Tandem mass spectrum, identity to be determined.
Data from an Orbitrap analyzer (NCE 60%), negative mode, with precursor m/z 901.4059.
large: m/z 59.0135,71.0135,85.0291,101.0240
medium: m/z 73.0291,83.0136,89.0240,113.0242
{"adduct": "[M+HCOO]-", "fragments": "101.0240 C4H5O3-; 85.0291 C4H5O2-; 73.0291 C3H5O2-; 71.0135 C3H3O2-; 59.0135 C2H3O2-", "diagnostic_ions": "113.0242 = hexuronic-acid or hexose ring fragment; 59.0135 = acetate or sugar cross-ring ion", "formula": "C42H64O18", "class": "Organic oxygen compounds > Organooxygen compounds > Carbohydrates and carbohydrate conjugates", "np_class": "Terpenoids > Steroids", "smiles": "C=C1C(C2=CC(=O)OC2)CCC2(O)C1CC1C2CCC2CC(OC3OC(C)C(OC4OC(COC5OC(CO)C(O)C(O)C5O)C(O)C(O)C4O)C(OC)C3O)CCC21C"}
